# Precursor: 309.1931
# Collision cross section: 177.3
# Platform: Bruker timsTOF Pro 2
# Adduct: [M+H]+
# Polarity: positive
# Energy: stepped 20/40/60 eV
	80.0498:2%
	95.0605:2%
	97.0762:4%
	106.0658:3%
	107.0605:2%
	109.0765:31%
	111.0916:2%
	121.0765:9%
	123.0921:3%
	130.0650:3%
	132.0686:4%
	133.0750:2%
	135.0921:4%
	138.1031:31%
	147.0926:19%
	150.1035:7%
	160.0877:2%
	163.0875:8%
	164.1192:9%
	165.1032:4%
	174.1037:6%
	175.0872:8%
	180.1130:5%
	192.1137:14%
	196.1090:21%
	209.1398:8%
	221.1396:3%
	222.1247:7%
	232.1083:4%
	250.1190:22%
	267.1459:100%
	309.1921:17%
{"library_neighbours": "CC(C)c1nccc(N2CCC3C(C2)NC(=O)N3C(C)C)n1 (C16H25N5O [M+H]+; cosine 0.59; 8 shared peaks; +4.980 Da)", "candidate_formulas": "C14H29ClN2O3 (-2.7 ppm), C15H24N4O3 (+3.2 ppm), C10H22F2N8O (-8.6 ppm), C15H27ClF2N2 (+8.9 ppm); 15 CHNOPSFCl formulas within 10 ppm", "formula": "C15H24N4O3", "fragments": "267.1459 C12H19N4O3+, 250.1190 C12H16N3O3+, 196.1090 C9H14N3O2+, 192.1137 C10H14N3O+, 164.1192 C9H14N3+, 147.0926 C9H11N2+, 138.1031 C7H12N3+, 109.0765 C6H9N2+", "rdbe": "6", "smiles": "Cc1c(C2CN(C(=O)COC(C)C)CC2C(N)=O)cnn1C"}
